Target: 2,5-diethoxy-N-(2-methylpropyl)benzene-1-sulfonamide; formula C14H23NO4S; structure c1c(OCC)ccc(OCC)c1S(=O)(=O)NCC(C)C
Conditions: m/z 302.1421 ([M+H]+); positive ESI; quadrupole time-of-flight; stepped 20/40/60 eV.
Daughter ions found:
S [above 30% of base peak]: 137.0602 156.9957 185.0272 | M [5-30%]: 77.0388 79.0546 81.0339 81.0703 91.0546 94.0413 97.0286 101.0058 109.0287 109.0652 119.0494 125.0237 129.0007 165.0916 187.0243 229.0533 302.1416
